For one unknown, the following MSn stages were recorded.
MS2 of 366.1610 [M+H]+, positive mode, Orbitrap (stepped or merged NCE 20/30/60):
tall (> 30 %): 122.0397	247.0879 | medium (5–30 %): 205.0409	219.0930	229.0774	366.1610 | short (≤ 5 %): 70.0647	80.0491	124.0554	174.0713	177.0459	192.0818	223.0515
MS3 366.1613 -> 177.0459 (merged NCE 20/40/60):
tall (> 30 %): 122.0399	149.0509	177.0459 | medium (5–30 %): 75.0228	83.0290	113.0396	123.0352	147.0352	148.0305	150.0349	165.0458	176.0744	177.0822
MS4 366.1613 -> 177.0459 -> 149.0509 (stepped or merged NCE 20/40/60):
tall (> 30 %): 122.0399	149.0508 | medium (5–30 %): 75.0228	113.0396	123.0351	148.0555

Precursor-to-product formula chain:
C21H21FN3O2+ -(C12H15NO)-> C9H6FN2O+ -(CO)-> C8H6FN2+
Q: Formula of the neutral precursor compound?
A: C21H20FN3O2
Q: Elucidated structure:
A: CCCOc1cn(-c2ccc(F)cc2)nc1C(=O)N1CCc2ccccc21
